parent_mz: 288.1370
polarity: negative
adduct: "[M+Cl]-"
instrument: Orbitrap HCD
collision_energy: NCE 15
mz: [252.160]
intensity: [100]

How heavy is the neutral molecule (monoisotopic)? 253.1678
Precursor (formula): C14H23ClNO3-
Which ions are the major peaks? 252.160 C14H22NO3-
What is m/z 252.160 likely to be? C14H22NO3-
What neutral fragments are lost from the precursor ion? ClH (hydrogen chloride) to 252.160
What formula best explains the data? C14H23NO3
What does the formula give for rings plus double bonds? 4
Can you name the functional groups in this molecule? carboxylic acid, amide
Structure, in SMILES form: O=C(O)C1CCC(NC(=O)C2CCCCCC2)C1
